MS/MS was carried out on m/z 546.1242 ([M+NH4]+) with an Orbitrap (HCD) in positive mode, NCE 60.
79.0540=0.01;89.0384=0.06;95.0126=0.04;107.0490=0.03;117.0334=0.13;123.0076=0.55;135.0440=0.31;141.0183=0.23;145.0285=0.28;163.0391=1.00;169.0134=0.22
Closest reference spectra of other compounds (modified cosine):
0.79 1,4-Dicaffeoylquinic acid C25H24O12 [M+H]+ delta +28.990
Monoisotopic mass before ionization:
528.0904
Which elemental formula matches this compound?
C25H20O13
Q: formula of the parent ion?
C25H24NO13+
Annotate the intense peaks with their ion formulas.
169.0134 C7H5O5+; 163.0391 C9H7O3+; 145.0285 C9H5O2+; 141.0183 C6H5O4+; 135.0440 C8H7O2+; 123.0076 C6H3O3+; 117.0334 C8H5O+; 89.0384 C7H5+
Diagnostic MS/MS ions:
163.0391 = caffeoyl acylium
Compound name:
(2S,3R,4R)-3,4-bis[[(E)-3-(3,4-dihydroxyphenyl)prop-2-enoyl]oxy]-3,4-dihydro-2H-pyran-2,6-dicarboxylic acid
2D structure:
O=C(C=Cc1ccc(O)c(O)c1)OC1C=C(C(=O)O)OC(C(=O)O)C1OC(=O)C=Cc1ccc(O)c(O)c1
Natural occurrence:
Ipomoea batatas
